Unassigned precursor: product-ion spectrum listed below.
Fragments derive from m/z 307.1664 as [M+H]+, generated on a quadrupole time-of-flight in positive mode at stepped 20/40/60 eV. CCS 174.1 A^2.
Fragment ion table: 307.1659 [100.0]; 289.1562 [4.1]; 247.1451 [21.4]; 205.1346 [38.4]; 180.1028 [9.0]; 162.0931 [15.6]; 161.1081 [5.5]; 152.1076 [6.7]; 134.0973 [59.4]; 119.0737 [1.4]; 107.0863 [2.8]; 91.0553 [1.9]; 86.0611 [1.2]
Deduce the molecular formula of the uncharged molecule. C16H22N2O4
Report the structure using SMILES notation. CC(C)(C)c1ccc(C(=O)N2CCOCC2CC(=O)O)nc1
Molecule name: 2-[4-(5-tert-butylpyridine-2-carbonyl)morpholin-3-yl]acetic acid
